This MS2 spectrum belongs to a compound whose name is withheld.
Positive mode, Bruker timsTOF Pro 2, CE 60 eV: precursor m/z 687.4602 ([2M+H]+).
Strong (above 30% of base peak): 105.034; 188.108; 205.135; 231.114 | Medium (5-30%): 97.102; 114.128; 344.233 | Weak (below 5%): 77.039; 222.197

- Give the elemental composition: C20H29N3O2
- Propose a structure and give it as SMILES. CC1(CNC(=O)NC2CCN(C(=O)c3ccccc3)CC2)CCCC1
